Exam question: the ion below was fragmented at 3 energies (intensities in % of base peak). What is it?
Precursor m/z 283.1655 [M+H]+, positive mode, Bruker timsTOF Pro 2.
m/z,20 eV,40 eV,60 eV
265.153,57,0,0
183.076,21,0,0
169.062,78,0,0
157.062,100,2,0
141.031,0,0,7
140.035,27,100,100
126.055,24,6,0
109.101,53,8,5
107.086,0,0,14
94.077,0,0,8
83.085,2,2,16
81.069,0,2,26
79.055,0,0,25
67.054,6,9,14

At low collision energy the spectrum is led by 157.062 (C6H9N2O3+); at high energy, 140.035 (C6H6NO3+) takes over.
Fragments	265.153 C14H21N2O3+, 183.076 C8H11N2O3+, 169.062 C7H9N2O3+, 157.062 C6H9N2O3+, 140.035 C6H6NO3+, 126.055 C6H8NO2+, 109.101 C8H13+, 107.086 C8H11+
Formula	C14H22N2O4
Smiles	COCc1cc(C(=O)NCC(O)C2CCCCC2)no1
